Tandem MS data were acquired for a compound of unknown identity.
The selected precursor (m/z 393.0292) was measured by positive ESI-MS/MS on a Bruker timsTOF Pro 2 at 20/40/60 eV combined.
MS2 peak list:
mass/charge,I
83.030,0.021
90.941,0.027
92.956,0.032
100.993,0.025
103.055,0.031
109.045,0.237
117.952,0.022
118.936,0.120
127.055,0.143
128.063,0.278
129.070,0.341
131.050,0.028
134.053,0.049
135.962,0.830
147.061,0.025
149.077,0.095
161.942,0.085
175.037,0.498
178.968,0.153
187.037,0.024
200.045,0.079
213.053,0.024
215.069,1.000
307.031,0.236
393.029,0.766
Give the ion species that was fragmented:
[M+H]+
Q: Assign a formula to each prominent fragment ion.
215.069 C11H10F3O+, 175.037 C8H6F3O+, 135.962 C3H3ClNOS+, 129.070 C10H9+, 128.063 C10H8+, 118.936 C3ClOS+, 103.055 C8H7+
What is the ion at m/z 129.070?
C10H9+
What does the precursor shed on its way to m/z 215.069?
C4H3ClN2O2S
What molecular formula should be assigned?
C15H12ClF3N2O3S
Predicted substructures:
amide, benzene ring, trifluoromethyl, aryl chloride
Elucidated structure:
O=C(NC1CC(c2cccc(OC(F)(F)F)c2)C1)c1snc(O)c1Cl
